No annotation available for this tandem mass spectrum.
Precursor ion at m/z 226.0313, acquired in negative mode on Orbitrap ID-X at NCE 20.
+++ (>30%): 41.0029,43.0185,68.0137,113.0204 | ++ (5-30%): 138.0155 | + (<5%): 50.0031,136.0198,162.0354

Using [M-H]-, the arithmetic 226.0313 + 1.0073 gives 227.0386 Da for M.
9 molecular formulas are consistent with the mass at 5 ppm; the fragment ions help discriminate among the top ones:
C5H8ClF2N5O +0.1 ppm, 84%
C13H6FNO2 +1.4 ppm, 84%
C10H7F2NO3 -3.6 ppm, 100%
C5H10FN3O4S +4.3 ppm, 87%
m/z 113.0204: C6H3F2- (C10H7F2NO3); unassigned (C5H10FN3O4S).
The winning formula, C10H7F2NO3, shows a -3.6 ppm deviation and RDBE 7.
Peak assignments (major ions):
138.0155 C7H2F2N-, loss of C3H4O3
113.0204 C6H3F2-, loss of C4H3NO3
68.0137 C3H2NO-, loss of C7H4F2O2
43.0185 C2H3O-, loss of C8H3F2NO2
41.0029 C2HO-, loss of C8H5F2NO2
Match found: C10H7F2NO3 / O=C(O)C1CC(c2cc(F)ccc2F)=NO1
